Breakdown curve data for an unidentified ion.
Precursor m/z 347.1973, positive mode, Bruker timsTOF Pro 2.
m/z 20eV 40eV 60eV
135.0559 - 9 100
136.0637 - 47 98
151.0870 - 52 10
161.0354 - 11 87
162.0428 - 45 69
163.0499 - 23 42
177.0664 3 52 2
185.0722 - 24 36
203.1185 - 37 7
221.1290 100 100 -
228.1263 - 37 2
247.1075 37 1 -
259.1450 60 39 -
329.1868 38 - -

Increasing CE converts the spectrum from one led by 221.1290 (C12H17N2O2+) to one led by 135.0559 (C7H7N2O+).
{"adduct": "[M+H]+", "fragments": "329.1868 C19H25N2O3+; 259.1450 C15H19N2O2+; 247.1075 C13H15N2O3+; 221.1290 C12H17N2O2+; 203.1185 C12H15N2O+; 185.0722 C11H9N2O+; 177.0664 C9H9N2O2+; 163.0499 C8H7N2O2+", "formula": "C19H26N2O4", "smiles": "CN1C(=O)C(C)(C)COc2ccc(NC(=O)CC3(O)CCCC3)cc21"}
